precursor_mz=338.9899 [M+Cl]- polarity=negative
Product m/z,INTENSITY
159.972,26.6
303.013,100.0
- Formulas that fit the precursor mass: C12H14Cl2N2OS (+0.4 ppm), C10H10ClFN4O2S (+2.6 ppm), C15H7ClF2N2O (-3.3 ppm), C9H12Cl2F2N2O3 (+3.9 ppm), C12H10F2O5S (-4.0 ppm); 40 CHNOPSFCl formulas within 5 ppm
- Based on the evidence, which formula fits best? C12H14Cl2N2OS
- For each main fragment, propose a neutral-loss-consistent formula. 303.013 C12H13Cl2N2OS-, 159.972 C6H4Cl2N-
- Structure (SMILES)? S=C(NCC1CCCO1)Nc1ccc(Cl)c(Cl)c1
- Which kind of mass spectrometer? Orbitrap ID-X
- Energy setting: NCE 20%
